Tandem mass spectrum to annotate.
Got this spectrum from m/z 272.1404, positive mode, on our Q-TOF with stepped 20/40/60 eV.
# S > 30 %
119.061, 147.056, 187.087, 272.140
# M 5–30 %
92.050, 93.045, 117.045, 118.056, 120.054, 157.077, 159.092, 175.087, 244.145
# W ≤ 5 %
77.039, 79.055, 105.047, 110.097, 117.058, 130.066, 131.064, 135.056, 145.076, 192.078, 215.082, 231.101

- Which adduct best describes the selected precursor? [M+H]+
- Monoisotopic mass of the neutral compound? 271.1321
- Looking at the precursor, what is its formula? C15H18N3O2+
- Fragmentation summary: 244.145 C14H18N3O+; 187.087 C11H11N2O+; 147.056 C8H7N2O+; 119.061 C7H7N2+; 92.050 C6H6N+
- What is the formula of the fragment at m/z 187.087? C11H11N2O+
- Which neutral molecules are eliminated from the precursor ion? CO (carbon monoxide) to 244.145
- Assigned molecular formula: C15H17N3O2
- Rings/DBs: 9
- Moieties: amide; furan; pyrazole
- Please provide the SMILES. C=CCN(CC=C)C(=O)Cn1ccc(-c2ccco2)n1
